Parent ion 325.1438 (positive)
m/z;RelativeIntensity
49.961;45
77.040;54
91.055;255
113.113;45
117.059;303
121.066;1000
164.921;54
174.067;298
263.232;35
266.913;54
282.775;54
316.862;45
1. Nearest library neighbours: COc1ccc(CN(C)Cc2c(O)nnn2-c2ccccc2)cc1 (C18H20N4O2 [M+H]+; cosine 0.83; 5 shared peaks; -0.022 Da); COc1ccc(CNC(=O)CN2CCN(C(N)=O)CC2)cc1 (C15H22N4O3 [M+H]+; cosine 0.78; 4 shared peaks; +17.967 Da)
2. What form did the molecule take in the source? [M+Na]+
3. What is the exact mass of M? 302.1543
4. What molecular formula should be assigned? C16H19FN4O
5. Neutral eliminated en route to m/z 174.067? C7H11FNNa
6. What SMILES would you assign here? Cn1c(CNC(=O)Cc2cccc(F)c2)nnc1C1CCC1
7. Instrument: Bruker timsTOF Pro 2
8. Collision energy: 40 eV
9. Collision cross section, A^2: 181.7
